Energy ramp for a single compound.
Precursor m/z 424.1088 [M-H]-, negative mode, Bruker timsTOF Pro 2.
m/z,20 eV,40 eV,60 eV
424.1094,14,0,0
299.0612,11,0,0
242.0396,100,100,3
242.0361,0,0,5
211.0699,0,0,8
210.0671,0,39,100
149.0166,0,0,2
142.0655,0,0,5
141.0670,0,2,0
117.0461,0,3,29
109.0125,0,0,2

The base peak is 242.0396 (C12H8N3OS-) when the collision energy is low and 210.0671 (C12H8N3O-) when it is high.
Formula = C20H19N5O4S
Smiles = O=C(CSc1nnc(-c2ccco2)n1-c1ccccc1)NC(=O)CN1CCCC1=O
